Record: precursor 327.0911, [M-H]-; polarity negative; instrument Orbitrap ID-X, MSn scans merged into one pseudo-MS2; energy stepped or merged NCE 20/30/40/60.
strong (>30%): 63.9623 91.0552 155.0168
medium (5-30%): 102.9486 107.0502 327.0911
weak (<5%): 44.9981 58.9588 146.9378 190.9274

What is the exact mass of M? 328.0994. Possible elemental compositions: C15H18ClFN2O3 (-1.9 ppm), C16H16N4O2S (-3.1 ppm), C16H13FN4O3 (+3.7 ppm); 33 CHNOPSFCl formulas within 5 ppm. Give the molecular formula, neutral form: C16H16N4O2S. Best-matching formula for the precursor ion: C16H15N4O2S-. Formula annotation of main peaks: 155.0168 C7H7O2S-, 91.0552 C7H7-, 63.9623 O2S-. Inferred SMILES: Cc1ccc(S(=O)(=O)Nn2nnc(-c3ccccc3)c2C)cc1.
